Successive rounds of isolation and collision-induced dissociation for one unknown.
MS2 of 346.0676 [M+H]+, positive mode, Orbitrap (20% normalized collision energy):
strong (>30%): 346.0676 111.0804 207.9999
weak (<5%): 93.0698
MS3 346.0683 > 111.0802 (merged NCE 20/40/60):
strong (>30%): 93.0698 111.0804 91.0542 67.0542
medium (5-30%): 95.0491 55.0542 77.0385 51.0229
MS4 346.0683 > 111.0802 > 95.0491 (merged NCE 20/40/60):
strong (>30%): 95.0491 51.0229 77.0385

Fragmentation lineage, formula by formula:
C16H16N3O2S2+ -(C9H5N3OS2)-> C7H11O+ -(CH4)-> C6H7O+
Formula: C16H15N3O2S2
Smiles: O=C(Nc1nc2ccc3scnc3c2s1)C1OCC2CCCC21
